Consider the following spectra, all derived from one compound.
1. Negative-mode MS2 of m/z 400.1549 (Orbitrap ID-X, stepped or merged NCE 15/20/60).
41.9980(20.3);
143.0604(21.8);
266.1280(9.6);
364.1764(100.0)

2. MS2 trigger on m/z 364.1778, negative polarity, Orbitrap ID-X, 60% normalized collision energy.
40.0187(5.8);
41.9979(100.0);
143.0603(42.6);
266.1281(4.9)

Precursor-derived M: 365.1855 from 400.1549 as [M+Cl]-; 365.1851 from 364.1778 as [M-H]-.
- Molecular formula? C20H23N5O2
- Major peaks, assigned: from the [M-H]- precursor, 41.9979 CNO-
- Assigned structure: CCc1noc(C2(NC(=O)c3cc(-c4ccccc4)n[nH]3)CCCCC2)n1
- Any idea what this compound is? N-[1-(3-ETHYL-1,2,4-OXADIAZOL-5-YL)CYCLOHEXYL]-3-PHENYL-1H-PYRAZOLE-5-CARBOXAMIDE
